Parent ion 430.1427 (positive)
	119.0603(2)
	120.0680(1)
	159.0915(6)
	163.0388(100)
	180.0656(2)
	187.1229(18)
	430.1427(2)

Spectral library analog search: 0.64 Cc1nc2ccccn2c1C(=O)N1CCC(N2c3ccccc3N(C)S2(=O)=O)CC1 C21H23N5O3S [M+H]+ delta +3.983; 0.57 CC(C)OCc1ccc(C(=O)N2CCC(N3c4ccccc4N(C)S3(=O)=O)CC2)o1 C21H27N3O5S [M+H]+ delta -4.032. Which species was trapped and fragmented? [M+H]+. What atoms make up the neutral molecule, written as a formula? C21H23N3O5S. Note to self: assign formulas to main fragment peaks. 187.1229 C12H15N2+; 163.0388 C9H7O3+; 159.0915 C10H11N2+. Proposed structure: CN1c2ccccc2N(C2CCN(C(=O)c3cccc4c3OCCO4)CC2)S1(=O)=O. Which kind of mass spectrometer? Orbitrap ID-X. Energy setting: NCE 30%.
